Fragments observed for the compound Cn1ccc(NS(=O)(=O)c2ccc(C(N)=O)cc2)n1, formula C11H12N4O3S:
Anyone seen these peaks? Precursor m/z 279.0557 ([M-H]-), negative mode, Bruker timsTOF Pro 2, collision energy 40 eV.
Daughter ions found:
**dominant (>30%)** 200.070, 199.063, 136.040, 120.046 [C7H6NO-]
**intermediate (5-30%)** 263.024 [C10H7N4O3S-], 224.014, 184.007 [C7H6NO3S-], 156.057, 96.057 [C4H6N3-], 93.035, 81.034
**minor (<5%)** 181.052, 160.052, 135.056, 118.030 [C7H4NO-], 117.046, 92.050 [C6H6N-]
CCS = 164.7
